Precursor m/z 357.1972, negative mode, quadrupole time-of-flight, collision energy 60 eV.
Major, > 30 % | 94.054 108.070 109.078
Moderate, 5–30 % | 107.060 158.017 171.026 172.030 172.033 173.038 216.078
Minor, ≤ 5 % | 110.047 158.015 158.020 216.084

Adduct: [M-H]-
Formula: C16H30N4O3S
Smiles: CCN(CC)S(=O)(=O)c1c(C)nn(CC(=O)NC(C)(C)CC)c1C
